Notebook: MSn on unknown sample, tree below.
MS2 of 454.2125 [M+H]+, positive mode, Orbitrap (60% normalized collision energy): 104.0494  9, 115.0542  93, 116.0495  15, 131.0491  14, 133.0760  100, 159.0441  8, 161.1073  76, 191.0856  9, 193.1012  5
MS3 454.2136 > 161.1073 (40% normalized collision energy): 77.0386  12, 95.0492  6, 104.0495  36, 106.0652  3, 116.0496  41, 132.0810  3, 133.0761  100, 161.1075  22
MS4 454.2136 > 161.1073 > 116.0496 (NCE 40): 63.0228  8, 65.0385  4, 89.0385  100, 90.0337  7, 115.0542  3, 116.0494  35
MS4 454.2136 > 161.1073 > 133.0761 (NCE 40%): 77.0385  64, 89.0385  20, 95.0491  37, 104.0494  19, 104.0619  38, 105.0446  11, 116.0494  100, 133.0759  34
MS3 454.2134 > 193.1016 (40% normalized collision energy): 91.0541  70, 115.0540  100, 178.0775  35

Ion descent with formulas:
C28H28N3O3+ -(C18H15NO3)-> C10H13N2+ -(C2H7N)-> C8H6N+
C28H28N3O3+ -(C18H15NO3)-> C10H13N2+ -(C2H4)-> C8H9N2+
C28H28N3O3+ -(C13H15N3O3)-> C15H13+
Formula: C28H27N3O3
Smiles: CCOc1ccc(N2C(=O)C3C(c4ccccc4)N4CCCN4C3(c3ccccc3)C2=O)cc1
Name: 2-(4-ethoxyphenyl)-3a,9-diphenylperhydro-pyrazolo[1,2-a]pyrrolo[3,4-c]pyrazole-1,3-dione
